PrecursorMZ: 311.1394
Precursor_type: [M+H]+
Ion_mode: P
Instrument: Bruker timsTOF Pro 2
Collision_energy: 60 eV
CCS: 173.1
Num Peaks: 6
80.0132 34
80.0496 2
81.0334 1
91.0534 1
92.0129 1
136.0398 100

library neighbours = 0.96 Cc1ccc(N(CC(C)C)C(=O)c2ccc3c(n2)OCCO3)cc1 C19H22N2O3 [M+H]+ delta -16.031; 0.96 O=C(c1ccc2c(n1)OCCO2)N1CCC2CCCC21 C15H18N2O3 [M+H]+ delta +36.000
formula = C18H18N2O3
fragments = 136.0398 C7H6NO2+, 80.0132 C4H2NO+
groups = amide; benzene ring; pyridine; pyrrolidine
smiles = O=C(c1ccc2c(n1)OCCO2)N1CCC(c2ccccc2)C1
